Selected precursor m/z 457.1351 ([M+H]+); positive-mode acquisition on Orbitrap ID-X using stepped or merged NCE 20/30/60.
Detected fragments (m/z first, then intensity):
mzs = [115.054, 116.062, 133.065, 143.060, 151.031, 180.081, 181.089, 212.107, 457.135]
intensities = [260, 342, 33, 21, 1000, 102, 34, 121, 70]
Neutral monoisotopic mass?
456.1274
Best-fit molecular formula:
C24H25ClN2O3S
Determine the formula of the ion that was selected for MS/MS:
C24H26ClN2O3S+
Assign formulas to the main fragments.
151.031 C9H8Cl+, 116.062 C9H8+, 115.054 C9H7+
Anyone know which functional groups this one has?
methoxy, tertiary amine, aniline nitrogen, sulfonamide, benzene ring, aryl chloride
Library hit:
kn-92
Canonical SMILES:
COc1ccc(S(=O)(=O)Nc2ccccc2CN(C)CC=Cc2ccc(Cl)cc2)cc1
